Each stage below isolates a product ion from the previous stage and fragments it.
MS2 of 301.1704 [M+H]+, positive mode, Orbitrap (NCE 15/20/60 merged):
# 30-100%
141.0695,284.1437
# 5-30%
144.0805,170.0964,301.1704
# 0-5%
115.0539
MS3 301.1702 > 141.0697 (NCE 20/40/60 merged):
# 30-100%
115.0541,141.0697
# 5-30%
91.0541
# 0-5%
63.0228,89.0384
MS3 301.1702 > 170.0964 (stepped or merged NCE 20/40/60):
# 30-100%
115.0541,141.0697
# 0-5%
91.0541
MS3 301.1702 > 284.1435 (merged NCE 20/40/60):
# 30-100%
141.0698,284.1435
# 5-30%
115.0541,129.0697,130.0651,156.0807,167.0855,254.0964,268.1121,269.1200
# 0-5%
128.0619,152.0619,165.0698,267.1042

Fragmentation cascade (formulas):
C21H21N2+ -(C10H12N2)-> C11H9+
C21H21N2+ -(C9H9N)-> C12H12N+
C21H21N2+ -(H3N)-> C21H18N+
Question: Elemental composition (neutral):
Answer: C21H20N2
Question: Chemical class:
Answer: Benzenoids > Naphthalenes
Question: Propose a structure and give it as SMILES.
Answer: C(CNCc1cccc2ccccc12)c1c[nH]c2ccccc12
